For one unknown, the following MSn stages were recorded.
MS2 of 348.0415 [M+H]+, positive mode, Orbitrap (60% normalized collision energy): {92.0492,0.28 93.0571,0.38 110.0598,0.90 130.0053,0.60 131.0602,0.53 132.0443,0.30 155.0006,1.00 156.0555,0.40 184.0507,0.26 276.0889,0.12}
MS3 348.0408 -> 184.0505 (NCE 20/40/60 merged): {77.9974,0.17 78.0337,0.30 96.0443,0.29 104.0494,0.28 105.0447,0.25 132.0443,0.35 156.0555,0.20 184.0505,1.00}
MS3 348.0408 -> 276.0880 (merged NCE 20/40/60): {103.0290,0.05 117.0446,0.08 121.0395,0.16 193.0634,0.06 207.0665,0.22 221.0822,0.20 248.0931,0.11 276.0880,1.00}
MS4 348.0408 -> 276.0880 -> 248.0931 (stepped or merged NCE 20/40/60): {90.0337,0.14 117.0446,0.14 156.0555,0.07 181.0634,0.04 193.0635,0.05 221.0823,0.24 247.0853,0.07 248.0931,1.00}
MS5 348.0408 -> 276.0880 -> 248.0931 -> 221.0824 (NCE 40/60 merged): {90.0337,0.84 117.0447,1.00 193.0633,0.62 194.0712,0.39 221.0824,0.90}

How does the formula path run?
C15H12Cl2N5O+ -(C5H6Cl2N2)-> C10H6N3O+
C15H12Cl2N5O+ -(Cl2H2)-> C15H10N5O+ -(CO)-> C14H10N5+ -(CHN)-> C13H9N4+
- What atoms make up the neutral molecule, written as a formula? C15H11Cl2N5O
- Assigned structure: O=c1c(Cl)c(NCc2ccccn2)cnn1-c1cccc(Cl)n1
